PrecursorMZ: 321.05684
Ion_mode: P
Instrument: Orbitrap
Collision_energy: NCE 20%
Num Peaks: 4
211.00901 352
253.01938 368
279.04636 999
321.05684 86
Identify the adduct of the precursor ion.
[M+H]+
Possible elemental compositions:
C16H10F2O5 (-0.2 ppm), C14H13ClN4OS (-0.9 ppm), C14H19Cl2O2P (-1.3 ppm), C17H6F2N4O (-4.4 ppm); 47 CHNOPSFCl formulas within 5 ppm
From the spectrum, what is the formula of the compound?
C14H13ClN4OS
Which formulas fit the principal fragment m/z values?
279.04636 C12H12ClN4S+, 253.01938 C11H10ClN2OS+, 211.00901 C9H8ClN2S+
In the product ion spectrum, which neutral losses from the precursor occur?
C2H2O (ketene) to 279.04636
Which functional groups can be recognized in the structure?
amide, benzene ring, pyrazole, thiazole, aryl chloride
Structure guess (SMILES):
CC(=O)N(CCn1cccn1)c1nc2c(Cl)cccc2s1
